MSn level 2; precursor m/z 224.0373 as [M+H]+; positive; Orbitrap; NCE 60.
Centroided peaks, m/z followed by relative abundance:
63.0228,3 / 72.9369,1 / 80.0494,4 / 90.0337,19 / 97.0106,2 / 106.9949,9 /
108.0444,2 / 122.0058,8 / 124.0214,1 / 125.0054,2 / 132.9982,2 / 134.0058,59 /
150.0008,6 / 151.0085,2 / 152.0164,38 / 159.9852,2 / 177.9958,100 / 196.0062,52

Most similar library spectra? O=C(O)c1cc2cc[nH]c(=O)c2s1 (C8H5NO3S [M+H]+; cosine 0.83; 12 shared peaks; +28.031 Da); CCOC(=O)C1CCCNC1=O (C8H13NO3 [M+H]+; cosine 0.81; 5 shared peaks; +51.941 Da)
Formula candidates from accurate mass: C8H11F2NS2 (-0.3 ppm), C10H9NO3S (-1.3 ppm), C8H3F2N5O (-2.4 ppm), C7H7F2NO5 (+3.6 ppm); 6 CHNOPSFCl formulas within 5 ppm
Identify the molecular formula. C10H9NO3S
Assign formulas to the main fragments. 196.0062 C8H6NO3S+, 177.9958 C8H4NO2S+, 152.0164 C7H6NOS+, 150.0008 C7H4NOS+, 134.0058 C7H4NS+, 122.0058 C6H4NS+
Any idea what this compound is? 4-Ethoxythieno[2,3-b]pyridine-2-carboxylic acid
Which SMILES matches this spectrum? CCOc1ccnc2sc(C(=O)O)cc12
